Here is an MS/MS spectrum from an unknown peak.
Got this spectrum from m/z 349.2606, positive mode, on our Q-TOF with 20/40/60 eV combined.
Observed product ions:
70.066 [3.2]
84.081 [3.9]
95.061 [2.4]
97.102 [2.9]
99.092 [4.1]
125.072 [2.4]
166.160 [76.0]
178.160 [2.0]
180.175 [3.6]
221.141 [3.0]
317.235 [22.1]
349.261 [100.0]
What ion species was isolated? [M+H]+
Give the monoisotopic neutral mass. 348.2525
Signature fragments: 70.066 = pyrrolinium (proline/pyrrolidine immonium)
Formula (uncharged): C19H32N4O2
SMILES: COC(C(=O)NCC1CCCN1CC1CCCCC1)c1cnn(C)c1
